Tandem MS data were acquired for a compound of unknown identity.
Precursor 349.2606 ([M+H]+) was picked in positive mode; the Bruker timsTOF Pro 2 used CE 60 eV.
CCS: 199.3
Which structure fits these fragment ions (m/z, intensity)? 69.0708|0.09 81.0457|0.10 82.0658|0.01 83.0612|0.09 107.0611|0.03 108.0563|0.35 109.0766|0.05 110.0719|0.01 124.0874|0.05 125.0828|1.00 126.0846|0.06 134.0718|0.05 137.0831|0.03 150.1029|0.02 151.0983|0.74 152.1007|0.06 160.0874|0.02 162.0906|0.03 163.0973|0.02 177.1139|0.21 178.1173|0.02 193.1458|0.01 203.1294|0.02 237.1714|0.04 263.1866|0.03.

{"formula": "C19H32N4O2", "groups": "aniline nitrogen, pyrimidine", "smiles": "Cc1cnc(NC2CC(C)OC(C)C2)nc1NC1CC(C)OC(C)C1"}
